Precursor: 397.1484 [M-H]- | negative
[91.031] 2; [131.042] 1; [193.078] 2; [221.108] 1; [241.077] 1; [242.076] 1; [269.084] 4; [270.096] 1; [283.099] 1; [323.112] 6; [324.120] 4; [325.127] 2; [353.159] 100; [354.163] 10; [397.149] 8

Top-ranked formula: C21H20F2N4O2
Fragment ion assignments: 353.159 C20H19F2N4-, 323.112 C18H13F2N4-
Key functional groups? carboxylic acid, tertiary amine, benzene ring, pyridine, pyrazole
Structural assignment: CCN1CC(=Cc2cn(C)nc2C(F)F)c2nc3ccccc3c(C(=O)O)c2C1
Instrument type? Bruker timsTOF Pro 2
CE: 20/40/60 eV combined
CCS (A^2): 203.2
